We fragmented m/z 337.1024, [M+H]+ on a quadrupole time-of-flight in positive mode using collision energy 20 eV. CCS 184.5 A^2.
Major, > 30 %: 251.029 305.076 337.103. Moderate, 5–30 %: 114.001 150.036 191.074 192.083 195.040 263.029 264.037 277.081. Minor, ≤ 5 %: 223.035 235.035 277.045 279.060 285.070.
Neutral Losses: CH4O (methanol) to 305.076
Formula: C16H17FN2O3S
Smiles: COC(C(=O)Nc1ccc(Oc2nc(C)cs2)c(F)c1)C1CC1
